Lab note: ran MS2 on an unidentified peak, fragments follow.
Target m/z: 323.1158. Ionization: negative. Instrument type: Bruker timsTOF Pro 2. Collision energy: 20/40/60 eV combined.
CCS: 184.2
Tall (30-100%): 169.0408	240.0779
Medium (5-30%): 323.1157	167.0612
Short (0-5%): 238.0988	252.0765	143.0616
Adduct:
[M-H]-
Neutral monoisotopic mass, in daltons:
324.1222
Which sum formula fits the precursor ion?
C17H15N4O3-
Interpreted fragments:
240.0779 C13H10N3O2-, 169.0408 C10H5N2O-, 167.0612 C11H7N2-
Interpret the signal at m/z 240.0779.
C13H10N3O2-
Which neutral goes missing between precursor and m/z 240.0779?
C4H5NO
Top-ranked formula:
C17H16N4O3
What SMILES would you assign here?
C(=O)(Nc1cc(C(=O)NCC)c2ccccc2n1)c1cc(C)no1
